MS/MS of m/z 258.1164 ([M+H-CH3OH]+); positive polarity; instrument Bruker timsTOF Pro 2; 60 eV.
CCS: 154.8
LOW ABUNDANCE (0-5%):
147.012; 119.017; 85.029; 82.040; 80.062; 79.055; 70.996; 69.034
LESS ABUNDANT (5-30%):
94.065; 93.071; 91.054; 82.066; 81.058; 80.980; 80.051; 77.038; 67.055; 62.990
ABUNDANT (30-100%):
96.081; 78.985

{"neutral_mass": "289.1348", "formula": "C13H23NO4S", "rdbe": "3", "groups": "amide, methoxy, piperidine", "smiles": "COC1CCN(C(=O)C2(S(C)(=O)=O)CC2)CC1(C)C"}
